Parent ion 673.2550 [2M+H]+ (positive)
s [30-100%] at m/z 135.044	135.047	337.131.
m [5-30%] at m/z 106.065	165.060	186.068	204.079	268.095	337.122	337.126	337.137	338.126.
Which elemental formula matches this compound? C18H16N4O3. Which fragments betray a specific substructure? 135.044 = methylenedioxybenzyl or methoxybenzoyl. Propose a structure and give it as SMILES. O=C(Cn1cncn1)N(Cc1ccc2c(c1)OCO2)c1ccccc1. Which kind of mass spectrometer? Bruker timsTOF Pro 2. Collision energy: 60 eV. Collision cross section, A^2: 260.0.
